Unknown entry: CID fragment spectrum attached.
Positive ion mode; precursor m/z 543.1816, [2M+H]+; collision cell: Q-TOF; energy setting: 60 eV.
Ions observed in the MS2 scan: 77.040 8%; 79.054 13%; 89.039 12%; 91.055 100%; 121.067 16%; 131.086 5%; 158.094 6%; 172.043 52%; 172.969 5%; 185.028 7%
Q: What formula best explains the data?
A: C12H17NO4S
Q: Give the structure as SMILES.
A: c1ccc(S(=O)(=O)NC2CCOC2)cc1COC
Q: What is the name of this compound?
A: 3-(methoxymethyl)-N-(oxolan-3-yl)benzene-1-sulfonamide
